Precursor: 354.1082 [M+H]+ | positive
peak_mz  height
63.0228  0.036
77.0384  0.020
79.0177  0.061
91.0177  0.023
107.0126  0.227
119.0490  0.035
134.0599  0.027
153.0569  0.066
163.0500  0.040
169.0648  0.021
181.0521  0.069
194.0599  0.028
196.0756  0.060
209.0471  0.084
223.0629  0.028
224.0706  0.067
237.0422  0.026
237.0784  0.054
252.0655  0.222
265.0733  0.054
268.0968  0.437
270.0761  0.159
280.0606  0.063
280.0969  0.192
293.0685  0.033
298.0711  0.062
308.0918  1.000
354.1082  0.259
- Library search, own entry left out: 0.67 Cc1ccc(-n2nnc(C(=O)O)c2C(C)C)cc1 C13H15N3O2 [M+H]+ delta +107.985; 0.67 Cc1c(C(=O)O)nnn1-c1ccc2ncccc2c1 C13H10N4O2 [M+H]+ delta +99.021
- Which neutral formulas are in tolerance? C18H15N3O5 (-0.7 ppm), C10H19N5O7S (+1.1 ppm), C11H21ClN5O4P (-3.0 ppm), C11H20FN5O3S2 (+5.0 ppm); 45 CHNOPSFCl formulas within 5 ppm
- What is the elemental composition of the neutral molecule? C18H15N3O5
- What's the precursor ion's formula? C18H16N3O5+
- Detected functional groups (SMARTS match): carboxylic acid, methoxy, benzene ring
- Give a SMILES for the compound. COc1cccc(-c2c(C(=O)O)nnn2-c2ccc3c(c2)OCCO3)c1
- Library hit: 1-(2,3-dihydro-1,4-benzodioxin-6-yl)-5-(3-methoxyphenyl)-1H-1,2,3-triazole-4-carboxylic acid
- Which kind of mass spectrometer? Orbitrap ID-X, MSn scans merged into one pseudo-MS2
- Which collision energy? NCE 20/30/40/60 merged
